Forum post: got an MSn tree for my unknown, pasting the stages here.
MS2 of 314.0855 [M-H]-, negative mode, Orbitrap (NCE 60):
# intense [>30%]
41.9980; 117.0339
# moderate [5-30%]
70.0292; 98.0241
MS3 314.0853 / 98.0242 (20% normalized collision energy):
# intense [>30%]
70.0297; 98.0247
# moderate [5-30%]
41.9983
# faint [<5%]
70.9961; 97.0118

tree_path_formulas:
C17H16NO3S-, minus C13H12OS gives C4H4NO2-
{"formula": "C17H17NO3S", "smiles": "CC(O)(CNC(=O)c1cc2ccccc2o1)Cc1ccsc1"}
